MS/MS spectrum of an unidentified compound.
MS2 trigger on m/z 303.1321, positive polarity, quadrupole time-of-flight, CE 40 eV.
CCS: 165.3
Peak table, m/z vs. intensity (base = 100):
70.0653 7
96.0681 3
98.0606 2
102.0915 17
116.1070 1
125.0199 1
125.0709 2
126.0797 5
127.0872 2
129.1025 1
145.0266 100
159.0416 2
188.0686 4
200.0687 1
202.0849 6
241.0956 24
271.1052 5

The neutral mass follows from [M+H]+ as 303.1321 - 1.0073 = 302.1248 Da.
Mass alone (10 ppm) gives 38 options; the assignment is C14H17F3N2O2, error +2.0 ppm, RDBE 6.
Fragment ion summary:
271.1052 C13H14F3N2O+, loss of methanol (CH4O)
241.0956 C12H12F3N2+, loss of C2H6O2
202.0849 C10H11F3N+, loss of C4H7NO2
188.0686 C9H9F3N+, loss of C5H9NO2
145.0266 C7H4F3+, loss of C7H14N2O2
126.0797 C6H10N2O+, loss of C8H8F3O
102.0915 C5H12NO+, loss of C9H6F3NO
70.0653 C4H8N+, loss of C10H10F3NO2
The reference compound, COCCN1CCN(Cc2cc(F)c(F)cc2F)CC1=O, has the formula C14H17F3N2O2.
